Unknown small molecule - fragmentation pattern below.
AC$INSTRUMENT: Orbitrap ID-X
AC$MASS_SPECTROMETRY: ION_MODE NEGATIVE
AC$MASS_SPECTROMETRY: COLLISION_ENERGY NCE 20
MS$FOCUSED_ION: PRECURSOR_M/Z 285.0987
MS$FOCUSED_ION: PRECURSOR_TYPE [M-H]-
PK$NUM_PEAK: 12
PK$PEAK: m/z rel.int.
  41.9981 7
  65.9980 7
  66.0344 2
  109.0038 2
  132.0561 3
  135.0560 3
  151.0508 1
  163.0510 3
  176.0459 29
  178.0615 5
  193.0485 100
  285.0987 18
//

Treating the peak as [M-H]- leaves a neutral of 285.0987 + 1.0073 = 286.1060 Da.
Mass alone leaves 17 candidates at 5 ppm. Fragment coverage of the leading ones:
C12H16F2N4S -1.4 ppm, 65%
C8H15N8O2P +1.5 ppm, 38%
C14H14N4O3 -2.1 ppm, 100%
With C14H14N4O3, the peak at m/z 176.0459 becomes C8H6N3O2-; with C12H16F2N4S it stays unassigned.
C14H14N4O3 is favoured by the fragmentation data (-2.1 ppm; RDBE 10).
Reading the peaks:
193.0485 C8H7N3O3-, loss of C6H6N
178.0615 C8H8N3O2-, loss of C6H5NO
176.0459 C8H6N3O2-, loss of C6H7NO
132.0561 C7H6N3-, loss of C7H7NO3
41.9981 CNO-, loss of C13H13N3O2; cyanate
Fragments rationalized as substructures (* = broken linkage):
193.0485 *ONC(=O)c1cc(=O)[nH]c(C2CC2)n1
178.0615 *NC(=O)c1cc(=O)[nH]c(C2CC2)n1
176.0459 *NC(=O)c1cc(=O)[nH]c(C2CC2)n1
The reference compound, O=C(NOCc1cccnc1)c1cc(=O)[nH]c(C2CC2)n1, has the formula C14H14N4O3.
